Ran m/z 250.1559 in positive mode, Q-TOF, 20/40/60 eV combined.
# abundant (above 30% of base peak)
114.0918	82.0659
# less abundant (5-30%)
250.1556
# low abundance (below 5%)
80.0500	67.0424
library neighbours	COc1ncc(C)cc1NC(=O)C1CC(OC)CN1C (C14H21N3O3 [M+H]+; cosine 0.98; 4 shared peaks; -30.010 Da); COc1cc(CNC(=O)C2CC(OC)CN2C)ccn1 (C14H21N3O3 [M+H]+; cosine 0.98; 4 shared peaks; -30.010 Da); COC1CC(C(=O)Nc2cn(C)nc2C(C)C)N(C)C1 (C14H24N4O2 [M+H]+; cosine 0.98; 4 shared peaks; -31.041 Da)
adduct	[M+H]+
formula	C13H19N3O2
fragments	114.0918 C6H12NO+; 82.0659 C5H8N+
smiles	c1ncccc1CNC(=O)C1CC(OC)CN1C
